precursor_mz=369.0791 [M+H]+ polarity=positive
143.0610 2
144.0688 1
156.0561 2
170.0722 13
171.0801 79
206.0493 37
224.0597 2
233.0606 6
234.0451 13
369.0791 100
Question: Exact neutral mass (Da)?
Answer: 368.0710
Question: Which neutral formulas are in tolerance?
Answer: C15H17ClN4O3S (+2.3 ppm), C15H16F4O4S (+3.5 ppm), C19H8F4N4 (+9.0 ppm); 168 CHNOPSFCl formulas within 10 ppm
Question: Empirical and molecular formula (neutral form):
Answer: C15H17ClN4O3S
Question: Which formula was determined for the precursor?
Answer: C15H18ClN4O3S+
Question: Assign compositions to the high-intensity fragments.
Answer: 206.0493 C10H9ClN3+; 170.0722 C10H8N3+
Question: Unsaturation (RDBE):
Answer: 9
Question: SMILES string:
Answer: C1(NC(=O)c2nc(-n3nc(C)cc3C)ccc2Cl)CCS(=O)(=O)C1
Question: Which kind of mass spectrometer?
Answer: Bruker timsTOF Pro 2
Question: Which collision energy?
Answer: 20/40/60 eV combined
Question: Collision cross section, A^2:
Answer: 178.8
